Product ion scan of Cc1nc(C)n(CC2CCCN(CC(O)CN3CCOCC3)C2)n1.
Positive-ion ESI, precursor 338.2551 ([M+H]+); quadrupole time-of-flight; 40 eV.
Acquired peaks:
strong (>30%): 100.0759 135.0556 144.1023 207.1614 251.1867
medium (5-30%): 110.0964 112.1121 154.1230 164.1186 241.1918
weak (<5%): 70.0652 80.0493 156.1378 338.2555
Ion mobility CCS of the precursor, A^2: 182.6
